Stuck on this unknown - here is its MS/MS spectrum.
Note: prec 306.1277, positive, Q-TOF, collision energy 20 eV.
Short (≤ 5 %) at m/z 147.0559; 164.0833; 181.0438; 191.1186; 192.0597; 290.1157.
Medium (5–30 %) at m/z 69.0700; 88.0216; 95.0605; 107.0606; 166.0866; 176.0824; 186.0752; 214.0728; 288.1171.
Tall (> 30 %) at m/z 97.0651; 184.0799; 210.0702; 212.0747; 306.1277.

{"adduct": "[M+H]+", "precursor_ion": "C15H20N3O2S+", "formula": "C15H19N3O2S", "smiles": "C1(C(=O)Nc2ccccn2)CSCN1C(=O)C1CCCC1"}
